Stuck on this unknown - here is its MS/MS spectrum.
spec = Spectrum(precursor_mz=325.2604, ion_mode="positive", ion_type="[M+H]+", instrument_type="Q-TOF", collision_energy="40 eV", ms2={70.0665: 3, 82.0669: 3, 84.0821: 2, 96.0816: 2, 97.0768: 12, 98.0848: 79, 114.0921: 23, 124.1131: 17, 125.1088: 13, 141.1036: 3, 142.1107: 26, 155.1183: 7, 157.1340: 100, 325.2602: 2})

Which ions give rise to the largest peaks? 157.1340 C8H17N2O+; 142.1107 C7H14N2O+; 98.0848 C5H10N2+. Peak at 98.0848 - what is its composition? C5H10N2+. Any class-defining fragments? 84.0821 = tetrahydropyridinium (piperidine type). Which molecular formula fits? C17H32N4O2. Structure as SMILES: COCCN1CCN(CC(=O)NC2CCN(C3CC3)CC2)CC1. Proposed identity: N-(1-cyclopropylpiperidin-4-yl)-2-[4-(2-methoxyethyl)piperazin-1-yl]acetamide.
